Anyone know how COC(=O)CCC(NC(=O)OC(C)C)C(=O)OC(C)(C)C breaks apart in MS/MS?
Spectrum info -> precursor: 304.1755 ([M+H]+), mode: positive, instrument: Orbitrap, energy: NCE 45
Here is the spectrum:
mz,RelativeIntensity %,label
56.049,13,C3H6N+
84.044,100,C4H6NO+
116.070,55,C5H10NO2+
126.091,6,C7H12NO+
130.050,29,C5H8NO3+
145.049,8,C6H9O4+
162.076,5,C6H12NO4+
